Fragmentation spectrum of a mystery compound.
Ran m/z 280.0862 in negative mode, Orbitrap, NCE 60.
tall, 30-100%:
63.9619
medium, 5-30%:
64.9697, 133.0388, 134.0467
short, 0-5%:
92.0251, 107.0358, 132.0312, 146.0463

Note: [M-H]- assumed; M = 280.0862 + 1.0073 = 281.0935 Da.
12 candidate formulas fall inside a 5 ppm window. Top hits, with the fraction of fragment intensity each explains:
C10H19NO6S +0.6 ppm, 69%
C11H12FN5O3 +3.8 ppm, 31%
C11H15N5O2S -4.2 ppm, 100%
C9H14F3N5S +4.5 ppm, 27%
Checked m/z 132.0312 again - fits C5H2N5- under C11H15N5O2S, nothing fits under C10H19NO6S.
Since C11H15N5O2S explains more fragment intensity than any rival, it was chosen (-4.2 ppm, RDBE 7).
Which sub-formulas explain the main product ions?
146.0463 C6H4N5-, loss of C5H10O2S
134.0467 C5H4N5-, loss of C6H10O2S
133.0388 C5H3N5-, loss of C6H11O2S
64.9697 HO2S-, loss of C11H13N5
63.9619 O2S-, loss of C11H14N5
Parts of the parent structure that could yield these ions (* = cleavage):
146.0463 *CNc1ncnc2[nH]ncc12
134.0467 *Nc1ncnc2[nH]ncc12
133.0388 *Nc1ncnc2[nH]ncc12
Identified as O=S1(=O)CCC(CNc2ncnc3[nH]ncc23)CC1 (molecular formula C11H15N5O2S).
